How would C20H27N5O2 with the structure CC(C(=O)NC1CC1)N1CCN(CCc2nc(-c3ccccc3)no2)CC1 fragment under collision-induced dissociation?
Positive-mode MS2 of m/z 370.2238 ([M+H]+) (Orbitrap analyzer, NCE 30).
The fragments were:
- below 5%: 134.096, 136.075, 165.139, 191.117, 198.160, 352.212, 370.223
- 5-30%: 98.084, 113.107, 125.107, 285.171
- above 30% of base peak: 210.160
